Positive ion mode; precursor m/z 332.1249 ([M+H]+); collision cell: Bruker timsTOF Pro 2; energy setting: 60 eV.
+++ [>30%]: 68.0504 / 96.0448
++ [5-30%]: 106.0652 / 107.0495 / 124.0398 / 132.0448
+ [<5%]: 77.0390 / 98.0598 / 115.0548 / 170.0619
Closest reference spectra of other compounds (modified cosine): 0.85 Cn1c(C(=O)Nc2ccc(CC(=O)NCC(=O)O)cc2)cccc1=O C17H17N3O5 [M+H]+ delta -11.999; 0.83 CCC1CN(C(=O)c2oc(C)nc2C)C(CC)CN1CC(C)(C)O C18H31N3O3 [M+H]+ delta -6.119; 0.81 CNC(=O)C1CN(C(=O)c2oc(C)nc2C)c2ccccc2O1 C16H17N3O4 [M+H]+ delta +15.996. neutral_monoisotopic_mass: 331.1168. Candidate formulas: C16H17N3O5 (+2.4 ppm), C11H18ClN7O3 (+5.0 ppm), C16H17F4NO2 (-5.8 ppm), C11H23F2N3O2S2 (-7.1 ppm); 57 CHNOPSFCl formulas within 10 ppm. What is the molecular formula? C16H17N3O5. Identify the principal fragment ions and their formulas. 124.0398 C6H6NO2+; 96.0448 C5H6NO+; 68.0504 C4H6N+. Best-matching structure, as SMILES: Cc1nc(C)c(C(=O)Nc2ccc(CC(=O)NCC(=O)O)cc2)o1. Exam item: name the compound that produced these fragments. 2-{2-[4-(2,4-dimethyl-1,3-oxazole-5-amido)phenyl]acetamido}acetic acid.
